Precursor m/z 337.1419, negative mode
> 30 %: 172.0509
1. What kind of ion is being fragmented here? [M-H]-
2. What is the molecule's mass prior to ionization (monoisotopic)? 338.1491
3. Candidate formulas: C17H18N6O2 (+0.2 ppm), C11H23ClF4N4O (-1.4 ppm), C17H26N2OS2 (+1.5 ppm); 28 CHNOPSFCl formulas within 5 ppm
4. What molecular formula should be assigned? C17H18N6O2
5. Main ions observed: 172.0509 C9H6N3O-
6. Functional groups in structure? amide, benzene ring, morpholine, imidazole, pyrimidine
7. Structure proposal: c1(NC(=O)c2cc(N3CCOCC3)ncn2)ccc2nc(C)[nH]c2c1
8. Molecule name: N-(2-methyl-1H-1,3-benzodiazol-5-yl)-6-(morpholin-4-yl)pyrimidine-4-carboxamide
9. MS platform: Orbitrap ID-X
10. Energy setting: 60% (normalized)
